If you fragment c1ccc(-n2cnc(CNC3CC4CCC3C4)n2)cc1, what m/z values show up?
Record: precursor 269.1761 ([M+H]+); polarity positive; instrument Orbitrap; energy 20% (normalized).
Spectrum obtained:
	95.085 (18.8)
	158.071 (3.8)
	175.098 (63.6)
	269.176 (100.0)
